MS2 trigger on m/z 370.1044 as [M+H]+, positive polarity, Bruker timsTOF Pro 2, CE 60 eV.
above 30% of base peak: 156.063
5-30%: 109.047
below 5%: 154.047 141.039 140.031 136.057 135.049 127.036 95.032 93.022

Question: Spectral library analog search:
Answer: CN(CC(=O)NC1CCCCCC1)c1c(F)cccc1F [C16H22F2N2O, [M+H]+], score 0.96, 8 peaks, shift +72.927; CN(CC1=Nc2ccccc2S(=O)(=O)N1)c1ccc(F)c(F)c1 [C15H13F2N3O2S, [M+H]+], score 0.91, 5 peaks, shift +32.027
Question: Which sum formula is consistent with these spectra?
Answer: C16H17F2N3O3S
Question: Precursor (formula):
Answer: C16H18F2N3O3S+
Question: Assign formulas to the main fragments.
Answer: 156.063 C8H8F2N+, 140.031 C7H4F2N+
Question: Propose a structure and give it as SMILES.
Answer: COc1ccc(S(=O)(=O)N2CCN(c3cc(F)ccc3F)CC2)cn1
